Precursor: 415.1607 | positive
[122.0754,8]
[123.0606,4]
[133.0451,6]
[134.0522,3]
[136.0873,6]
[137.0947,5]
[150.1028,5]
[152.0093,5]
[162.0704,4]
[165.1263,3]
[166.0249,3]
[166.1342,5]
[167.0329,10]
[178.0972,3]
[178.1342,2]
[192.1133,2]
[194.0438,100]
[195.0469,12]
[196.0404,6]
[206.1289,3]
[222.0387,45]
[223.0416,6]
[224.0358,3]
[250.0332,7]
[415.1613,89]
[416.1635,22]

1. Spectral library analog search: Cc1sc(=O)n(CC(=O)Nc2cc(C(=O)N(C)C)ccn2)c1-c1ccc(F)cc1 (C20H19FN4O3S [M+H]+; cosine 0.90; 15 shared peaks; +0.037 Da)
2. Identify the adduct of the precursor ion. [M+H]+
3. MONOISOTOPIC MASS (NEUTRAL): 414.1526
4. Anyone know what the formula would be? C21H23FN4O2S
5. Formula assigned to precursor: C21H24FN4O2S+
6. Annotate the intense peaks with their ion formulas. 250.0332 C12H9FNO2S+; 222.0387 C11H9FNOS+; 206.1289 C11H16N3O+; 194.0438 C10H9FNS+; 166.1342 C9H16N3+; 150.1028 C8H12N3+; 136.0873 C7H10N3+
7. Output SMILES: CCN(CC)c1ccc(NC(=O)Cn2c(-c3ccc(F)cc3)c(C)sc2=O)cn1
8. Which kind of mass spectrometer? Bruker timsTOF Pro 2
9. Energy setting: stepped 20/40/60 eV
10. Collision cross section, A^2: 207.9
